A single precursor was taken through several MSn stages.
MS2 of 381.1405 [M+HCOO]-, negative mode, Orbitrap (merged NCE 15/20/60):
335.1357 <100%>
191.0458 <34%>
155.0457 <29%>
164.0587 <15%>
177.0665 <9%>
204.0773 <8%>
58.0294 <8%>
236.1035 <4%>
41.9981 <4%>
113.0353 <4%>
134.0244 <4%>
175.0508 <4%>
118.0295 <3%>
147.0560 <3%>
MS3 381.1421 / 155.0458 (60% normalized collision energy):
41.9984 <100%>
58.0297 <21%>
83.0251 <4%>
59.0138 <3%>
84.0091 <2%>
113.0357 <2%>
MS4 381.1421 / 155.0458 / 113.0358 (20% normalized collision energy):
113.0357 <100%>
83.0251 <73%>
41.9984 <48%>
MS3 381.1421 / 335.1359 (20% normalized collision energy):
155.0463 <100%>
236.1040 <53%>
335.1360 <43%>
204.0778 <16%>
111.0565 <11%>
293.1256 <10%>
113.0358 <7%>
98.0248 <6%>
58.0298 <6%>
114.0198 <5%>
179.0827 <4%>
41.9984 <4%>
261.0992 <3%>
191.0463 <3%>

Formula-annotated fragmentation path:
C16H21N4O7-, minus C10H14N2O4 gives C6H7N2O3-, minus C2H2O gives C4H5N2O2-
C16H21N4O7-, minus CH2O2 gives C15H19N4O5-
Identify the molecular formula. C15H20N4O5. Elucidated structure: CNC(=O)c1ccc(OC)c(NC(=O)CNC(=O)CNC(C)=O)c1.
